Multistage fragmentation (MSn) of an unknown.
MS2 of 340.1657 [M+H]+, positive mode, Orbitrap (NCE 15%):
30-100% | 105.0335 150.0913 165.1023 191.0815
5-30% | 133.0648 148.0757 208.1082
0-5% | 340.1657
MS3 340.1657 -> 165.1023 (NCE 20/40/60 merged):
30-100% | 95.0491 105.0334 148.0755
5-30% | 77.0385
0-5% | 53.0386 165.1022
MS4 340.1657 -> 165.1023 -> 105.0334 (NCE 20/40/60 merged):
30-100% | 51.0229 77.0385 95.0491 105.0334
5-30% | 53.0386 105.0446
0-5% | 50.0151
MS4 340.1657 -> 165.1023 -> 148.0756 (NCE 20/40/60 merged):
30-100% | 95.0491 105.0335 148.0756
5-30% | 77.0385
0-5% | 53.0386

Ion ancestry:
C19H22N3O3+ -(C10H9NO2)-> C9H13N2O+ -(C2H8N2)-> C7H5O+
C19H22N3O3+ -(C10H9NO2)-> C9H13N2O+ -(H3N)-> C9H10NO+
What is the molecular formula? C19H21N3O3
Assigned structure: C(=O)(NCCNC(=O)NC1c2ccccc2CC1O)c1ccccc1
